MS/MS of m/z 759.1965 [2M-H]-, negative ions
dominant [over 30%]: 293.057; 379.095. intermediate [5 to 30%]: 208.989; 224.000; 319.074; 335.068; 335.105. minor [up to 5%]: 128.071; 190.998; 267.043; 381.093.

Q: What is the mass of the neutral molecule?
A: 380.1018
Q: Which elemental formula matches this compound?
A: C15H19F3N2O4S
Q: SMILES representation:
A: C1CN(S(=O)(=O)c2cccc(C(F)(F)F)c2)CCN1CCCC(=O)O
Q: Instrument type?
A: Bruker timsTOF Pro 2
Q: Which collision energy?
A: 60 eV
Q: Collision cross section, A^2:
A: 246.0
